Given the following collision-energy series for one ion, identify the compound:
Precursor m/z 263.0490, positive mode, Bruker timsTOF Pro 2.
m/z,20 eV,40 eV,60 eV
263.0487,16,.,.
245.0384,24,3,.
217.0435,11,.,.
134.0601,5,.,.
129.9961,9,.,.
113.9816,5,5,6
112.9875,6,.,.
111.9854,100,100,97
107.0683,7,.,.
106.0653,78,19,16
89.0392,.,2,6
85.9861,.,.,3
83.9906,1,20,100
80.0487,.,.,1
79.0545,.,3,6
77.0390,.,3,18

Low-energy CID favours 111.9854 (C4H2NOS+), whereas high-energy CID favours 83.9906 (C3H2NS+).
1. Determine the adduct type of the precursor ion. [M+H]+
2. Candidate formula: C12H10N2O3S
3. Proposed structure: s1cnc(C(=O)Nc2ccc(CC(=O)O)cc2)c1
